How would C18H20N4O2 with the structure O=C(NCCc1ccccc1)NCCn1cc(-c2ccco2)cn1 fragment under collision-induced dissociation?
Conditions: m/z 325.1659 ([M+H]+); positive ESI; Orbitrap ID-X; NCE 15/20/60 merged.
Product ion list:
S 30-100%: 105.0698 [C8H9+]	122.0961 [C8H12N+]	178.0974 [C9H12N3O+]	204.0768 [C10H10N3O2+]
M 5-30%: 44.0495 [C2H6N+]	70.0287 [C3H4NO+]	109.0757	110.0597	135.0551 [C7H7N2O+]	161.0714 [C9H9N2O+]	191.1179 [C11H15N2O+]	325.1662 [C18H21N4O2+]
